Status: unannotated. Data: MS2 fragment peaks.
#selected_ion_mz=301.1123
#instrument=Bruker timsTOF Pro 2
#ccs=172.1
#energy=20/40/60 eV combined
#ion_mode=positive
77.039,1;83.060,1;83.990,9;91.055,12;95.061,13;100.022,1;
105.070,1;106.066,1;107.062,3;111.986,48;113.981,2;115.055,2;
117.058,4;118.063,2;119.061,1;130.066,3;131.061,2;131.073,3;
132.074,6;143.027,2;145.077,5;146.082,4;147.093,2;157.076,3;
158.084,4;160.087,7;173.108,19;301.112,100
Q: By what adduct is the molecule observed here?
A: [M+H]+
Q: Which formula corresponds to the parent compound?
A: C15H16N4OS
Q: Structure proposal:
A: Cn1nccc1C1=CC2CCC(C1)N2C(=O)c1cscn1
